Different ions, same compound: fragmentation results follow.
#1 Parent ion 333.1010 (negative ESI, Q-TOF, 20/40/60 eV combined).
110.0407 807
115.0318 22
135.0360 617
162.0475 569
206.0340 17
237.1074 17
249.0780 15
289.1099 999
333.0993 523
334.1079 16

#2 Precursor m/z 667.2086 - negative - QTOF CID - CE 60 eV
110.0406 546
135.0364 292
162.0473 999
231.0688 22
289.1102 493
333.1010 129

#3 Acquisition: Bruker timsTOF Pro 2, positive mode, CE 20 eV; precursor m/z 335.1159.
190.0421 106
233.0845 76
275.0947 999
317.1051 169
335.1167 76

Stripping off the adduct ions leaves 334.1083 from 333.1010 as [M-H]-; 334.1079 from 667.2086 as [2M-H]-; 334.1086 from 335.1159 as [M+H]+.
What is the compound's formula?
C15H15FN4O4
Propose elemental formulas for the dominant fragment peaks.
from the [M-H]- precursor, 289.1099 C14H14FN4O2-; 162.0475 C8H5FN3-
What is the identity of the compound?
2-{4-[2-(4-fluorophenyl)-2H-1,2,3-triazole-4-carbonyl]morpholin-3-yl}acetic acid
Tentative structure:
O=C(O)CC1COCCN1C(=O)c1cnn(-c2ccc(F)cc2)n1
